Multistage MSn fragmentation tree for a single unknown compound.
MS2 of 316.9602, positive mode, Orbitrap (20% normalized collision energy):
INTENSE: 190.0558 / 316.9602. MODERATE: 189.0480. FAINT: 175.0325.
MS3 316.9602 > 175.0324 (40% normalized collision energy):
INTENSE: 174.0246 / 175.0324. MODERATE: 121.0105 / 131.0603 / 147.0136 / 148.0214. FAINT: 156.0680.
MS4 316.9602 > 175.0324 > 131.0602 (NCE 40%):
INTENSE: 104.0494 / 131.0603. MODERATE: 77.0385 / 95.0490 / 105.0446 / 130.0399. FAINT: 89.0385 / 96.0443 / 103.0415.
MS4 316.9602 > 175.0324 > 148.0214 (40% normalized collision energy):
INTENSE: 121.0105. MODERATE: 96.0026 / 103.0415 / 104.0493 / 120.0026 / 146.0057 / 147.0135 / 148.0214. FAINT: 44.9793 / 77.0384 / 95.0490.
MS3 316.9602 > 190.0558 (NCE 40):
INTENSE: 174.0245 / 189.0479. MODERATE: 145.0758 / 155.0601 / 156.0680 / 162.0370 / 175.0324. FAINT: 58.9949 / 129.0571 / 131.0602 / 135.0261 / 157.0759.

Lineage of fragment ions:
C10H10IN2S+ -(CH3I)-> C9H7N2S+ -(CS)-> C8H7N2+
C10H10IN2S+ -(CH3I)-> C9H7N2S+ -(CHN)-> C8H6NS+
C10H10IN2S+ -(I)-> C10H10N2S+
1. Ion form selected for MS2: [M+H]+
2. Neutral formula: C10H9IN2S
3. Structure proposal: Cc1sc(C)c(-c2ccncn2)c1I
